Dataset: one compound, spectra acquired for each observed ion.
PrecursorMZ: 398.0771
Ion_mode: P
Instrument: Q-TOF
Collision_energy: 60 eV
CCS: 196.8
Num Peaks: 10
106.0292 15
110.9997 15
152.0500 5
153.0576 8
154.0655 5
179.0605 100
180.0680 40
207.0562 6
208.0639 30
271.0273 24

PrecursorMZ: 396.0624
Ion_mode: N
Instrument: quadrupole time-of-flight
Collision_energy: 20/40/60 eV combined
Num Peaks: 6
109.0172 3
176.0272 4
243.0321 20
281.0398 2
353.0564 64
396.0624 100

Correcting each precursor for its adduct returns 397.0698 from 398.0771 as [M+H]+; 397.0697 from 396.0624 as [M-H]-.
1. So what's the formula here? C17H12ClN7O3
2. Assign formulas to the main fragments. from the [M-H]- precursor, 353.0564 C16H10ClN6O2-
3. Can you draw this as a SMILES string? c1(-c2cc(C(=O)Nc3nn[nH]c3C(N)=O)nn2-c2cccc(Cl)c2)ccco1
